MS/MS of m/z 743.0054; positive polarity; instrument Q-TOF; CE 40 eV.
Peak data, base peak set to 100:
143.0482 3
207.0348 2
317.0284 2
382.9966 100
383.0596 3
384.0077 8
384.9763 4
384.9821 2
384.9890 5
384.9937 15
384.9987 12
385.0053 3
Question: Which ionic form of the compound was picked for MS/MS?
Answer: [2M+Na]+
Question: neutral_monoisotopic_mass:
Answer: 360.0084
Question: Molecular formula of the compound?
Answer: C15H9ClN4O3S
